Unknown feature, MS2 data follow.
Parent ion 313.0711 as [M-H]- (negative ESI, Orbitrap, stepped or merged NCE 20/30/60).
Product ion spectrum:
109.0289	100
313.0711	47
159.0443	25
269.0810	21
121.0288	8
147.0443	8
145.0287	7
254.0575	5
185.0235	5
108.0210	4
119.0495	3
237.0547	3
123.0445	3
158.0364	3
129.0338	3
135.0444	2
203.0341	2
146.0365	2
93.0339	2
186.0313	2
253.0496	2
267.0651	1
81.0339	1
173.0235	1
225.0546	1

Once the [M-H]- adduct is accounted for, M = 313.0711 + 1.0073 = 314.0784 Da.
35 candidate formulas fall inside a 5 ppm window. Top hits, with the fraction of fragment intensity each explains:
C17H14O6 -2.1 ppm, 100%
C8H16FN4O6P -2.5 ppm, 100%
C10H14N6O4S -4.3 ppm, 100%
Rather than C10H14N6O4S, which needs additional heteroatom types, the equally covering C17H14O6 is selected (-2.1 ppm, RDBE 11).
Fragment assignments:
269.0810 C16H13O4-, loss of carbon dioxide (CO2)
185.0235 C11H5O3-, loss of C6H8O3
159.0443 C10H7O2-, loss of C7H6O4
147.0443 C9H7O2-, loss of C8H6O4
145.0287 C9H5O2-, loss of C8H8O4
109.0289 C6H5O2-, loss of C11H8O4
108.0210 C6H4O2-, loss of C11H9O4
Substructures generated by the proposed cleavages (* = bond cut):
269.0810 *C=Cc1ccc(O)c(O)c1C=Cc1ccc(O)c(O)c1
159.0443 *C=Cc1ccc(O)c(O)c1C=C*
109.0289 *c1ccc(O)c(O)c1
108.0210 *c1ccc(O)c(O)c1
Which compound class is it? Phenylpropanoids and polyketides > Stilbenes
Taxonomic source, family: Lamiaceae
The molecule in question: salvianolic acid F (C17H14O6), SMILES O=C(O)C=Cc1ccc(O)c(O)c1C=Cc1ccc(O)c(O)c1.
